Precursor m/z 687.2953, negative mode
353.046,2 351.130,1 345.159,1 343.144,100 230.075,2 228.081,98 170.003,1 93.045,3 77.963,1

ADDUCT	[2M-H]-
FORMULA	C14H24N4O4S
FRAGMENTS	343.144 C14H23N4O4S-, 228.081 C9H14N3O2S-, 93.045 C5H5N2-
GROUPS	alcohol; sulfonamide; urea; pyridine
NAME	1-[5-(tert-butylsulfamoyl)pyridin-2-yl]-3-(1-hydroxybutan-2-yl)urea
SMILES	CCC(CO)NC(=O)Nc1ccc(S(=O)(=O)NC(C)(C)C)cn1
INSTRUMENT	Bruker timsTOF Pro 2
COLLISION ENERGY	stepped 20/40/60 eV
CCS	249.2
